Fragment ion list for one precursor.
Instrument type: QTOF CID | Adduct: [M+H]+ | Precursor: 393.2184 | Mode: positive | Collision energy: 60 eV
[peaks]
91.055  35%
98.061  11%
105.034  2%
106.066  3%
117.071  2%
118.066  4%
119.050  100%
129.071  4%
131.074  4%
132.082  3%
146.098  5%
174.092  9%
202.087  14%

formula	C24H28N2O3
smiles	O=C1CCCN1Cc1cccc(C(=O)N2CCC(c3ccccc3)C(CO)C2)c1
